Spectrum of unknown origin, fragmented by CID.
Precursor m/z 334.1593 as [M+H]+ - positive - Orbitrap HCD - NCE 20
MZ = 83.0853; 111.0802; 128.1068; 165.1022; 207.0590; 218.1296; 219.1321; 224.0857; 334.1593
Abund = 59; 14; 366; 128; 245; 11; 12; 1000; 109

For [M+H]+ the neutral molecule weighs 334.1593 - 1.0073 = 333.1520.
We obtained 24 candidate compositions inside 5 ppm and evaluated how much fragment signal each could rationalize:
C8H25FN7O2PS +2.4 ppm, 99%
C17H23N3O2S +2.8 ppm, 99%
C15H25FNO4P +4.5 ppm, 93%
Candidate C17H23N3O2S preferred (+2.8 ppm, RDBE 8); candidates such as C8H25FN7O2PS achieve the same coverage only with more heteroatom kinds.
The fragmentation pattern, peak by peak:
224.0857 C10H14N3OS+, loss of C7H10O
207.0590 C10H11N2OS+, loss of C7H13NO
165.1022 C9H13N2O+, loss of C8H11NOS
128.1068 C7H14NO+, loss of C10H10N2OS
83.0853 C6H11+, loss of C11H13N3O2S
Fragments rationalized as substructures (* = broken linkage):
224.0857 *NC(=S)Nc1cccc(NC(=O)CC)c1
207.0590 *C(=S)Nc1cccc(NC(=O)CC)c1
165.1022 *Nc1cccc(NC(=O)CC)c1
128.1068 *NC(=O)C1CCCCC1
Conclusion: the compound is C1CCCC(C(=O)NC(=S)Nc2cccc(NC(=O)CC)c2)C1, formula C17H23N3O2S.
